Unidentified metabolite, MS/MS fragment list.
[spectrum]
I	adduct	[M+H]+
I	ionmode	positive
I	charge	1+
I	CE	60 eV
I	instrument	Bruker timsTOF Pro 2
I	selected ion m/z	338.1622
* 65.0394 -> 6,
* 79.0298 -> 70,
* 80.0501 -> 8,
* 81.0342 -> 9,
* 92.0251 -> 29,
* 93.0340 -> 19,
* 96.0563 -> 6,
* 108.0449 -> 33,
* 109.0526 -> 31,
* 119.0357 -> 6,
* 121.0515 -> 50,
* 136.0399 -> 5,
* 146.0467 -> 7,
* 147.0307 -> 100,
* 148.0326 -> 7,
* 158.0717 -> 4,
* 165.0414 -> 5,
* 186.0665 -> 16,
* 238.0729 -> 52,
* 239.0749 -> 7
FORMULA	C18H19N5O2
GROUPS	amide; benzene ring; pyrimidine
SMILES	O=C(Nc1ccc(OC2CCCCC2)cc1)c1nc2ncccn2n1
